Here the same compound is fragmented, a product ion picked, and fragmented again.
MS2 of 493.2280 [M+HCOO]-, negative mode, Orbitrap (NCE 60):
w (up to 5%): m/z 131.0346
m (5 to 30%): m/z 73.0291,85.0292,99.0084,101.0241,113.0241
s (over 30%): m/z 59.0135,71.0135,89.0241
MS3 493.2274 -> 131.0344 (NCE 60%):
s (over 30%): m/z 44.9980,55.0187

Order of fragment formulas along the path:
C22H37O12- -(C17H30O8)-> C5H7O4-
Question: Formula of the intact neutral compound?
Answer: C21H36O10
Question: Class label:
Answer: Terpene glycosides
Question: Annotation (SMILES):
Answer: C1(COC2OCC(O)(CO)C2O)OC(OCC=C(C)CCC=C(C)C)C(O)C(O)C1O
Question: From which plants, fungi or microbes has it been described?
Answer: Hypoxis obtusa, Hypoxis acuminata
